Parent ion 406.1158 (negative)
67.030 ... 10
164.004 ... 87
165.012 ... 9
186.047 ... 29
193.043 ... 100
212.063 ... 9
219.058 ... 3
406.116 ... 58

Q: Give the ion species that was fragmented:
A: [M-H]-
Q: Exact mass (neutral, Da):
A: 407.1228
Q: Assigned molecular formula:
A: C18H19F2N5O2S
Q: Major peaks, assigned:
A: 67.030 C3H3N2-
Q: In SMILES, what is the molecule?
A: CCOc1cccc2sc(N3CCN(c4nc(C(F)F)cc(=O)[nH]4)CC3)nc12
Q: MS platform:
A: Orbitrap ID-X
Q: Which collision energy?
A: NCE 20/45/60 merged
